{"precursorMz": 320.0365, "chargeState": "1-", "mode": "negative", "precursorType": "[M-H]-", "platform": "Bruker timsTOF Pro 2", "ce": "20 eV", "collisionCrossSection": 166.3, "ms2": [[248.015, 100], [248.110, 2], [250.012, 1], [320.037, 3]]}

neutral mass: 321.0438
candidate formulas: C12H16ClNO5S (0.0 ppm), C11H13FNO7P (+7.5 ppm), C8H16ClNO10 (-7.8 ppm); 84 CHNOPSFCl formulas within 10 ppm
formula: C12H16ClNO5S
precursor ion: C12H15ClNO5S-
smiles: CCN(CCC(=O)O)S(=O)(=O)c1ccc(Cl)c(OC)c1
name: 3-(N-ethyl-4-chloro-3-methoxybenzenesulfonamido)propanoic acid
